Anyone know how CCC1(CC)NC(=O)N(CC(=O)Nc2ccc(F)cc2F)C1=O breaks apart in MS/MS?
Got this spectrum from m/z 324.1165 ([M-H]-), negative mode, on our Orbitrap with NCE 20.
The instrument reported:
# tall [above 30% of base peak]
324.115
# medium [5-30%]
304.109; 261.103
# short [below 5%]
41.998; 169.097
